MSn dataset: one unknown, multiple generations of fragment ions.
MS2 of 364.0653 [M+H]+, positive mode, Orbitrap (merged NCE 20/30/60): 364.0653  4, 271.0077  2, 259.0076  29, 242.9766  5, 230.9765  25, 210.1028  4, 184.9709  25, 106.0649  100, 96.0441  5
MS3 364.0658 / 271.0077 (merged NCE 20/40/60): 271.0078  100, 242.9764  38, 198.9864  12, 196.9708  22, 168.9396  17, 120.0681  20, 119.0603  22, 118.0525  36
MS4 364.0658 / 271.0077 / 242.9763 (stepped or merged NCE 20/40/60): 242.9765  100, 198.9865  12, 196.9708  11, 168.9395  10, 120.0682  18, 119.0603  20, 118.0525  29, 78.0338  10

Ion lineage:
C16H19BrN3O2+, minus C6H7N gives C10H12BrN2O2+, minus C2H4 gives C8H8BrN2O2+
formula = C16H18BrN3O2
smiles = CCOC(=O)c1nc(N(C)CCc2ccccn2)ccc1Br
